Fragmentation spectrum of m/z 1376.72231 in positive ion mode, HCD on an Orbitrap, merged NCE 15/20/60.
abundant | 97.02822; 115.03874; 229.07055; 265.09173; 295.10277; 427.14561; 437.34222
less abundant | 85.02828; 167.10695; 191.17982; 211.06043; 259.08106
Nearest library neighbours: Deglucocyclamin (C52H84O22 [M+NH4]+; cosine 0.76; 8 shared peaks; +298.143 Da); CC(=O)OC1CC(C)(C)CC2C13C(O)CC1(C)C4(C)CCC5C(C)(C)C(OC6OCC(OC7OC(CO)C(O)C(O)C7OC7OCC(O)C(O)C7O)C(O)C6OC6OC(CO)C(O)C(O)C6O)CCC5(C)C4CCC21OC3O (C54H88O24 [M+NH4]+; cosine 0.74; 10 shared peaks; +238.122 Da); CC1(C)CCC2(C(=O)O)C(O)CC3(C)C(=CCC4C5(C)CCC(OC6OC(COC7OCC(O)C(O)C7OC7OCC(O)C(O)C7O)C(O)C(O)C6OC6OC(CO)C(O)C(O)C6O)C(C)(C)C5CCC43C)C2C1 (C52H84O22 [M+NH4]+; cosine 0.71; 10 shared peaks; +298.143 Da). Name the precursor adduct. [M+NH4]+. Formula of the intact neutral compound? C67H106O28. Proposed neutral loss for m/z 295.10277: C56H91NO19. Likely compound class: Lipids and lipid-like molecules > Prenol lipids > Terpene glycosides. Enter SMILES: C=CC(C)(O)CCC=C(C)C(=O)OC1CC2(C(=O)O)CCC3(C)C(=CCC4C5(C)CCC(OC6OC(COC7OCC(O)C(O)C7O)C(O)C(OC7OCC(O)C(O)C7O)C6OC6OC(CO)C(O)C(O)C6OC6OCC(O)C(O)C6O)C(C)(C)C5CCC43C)C2CC1(C)C.
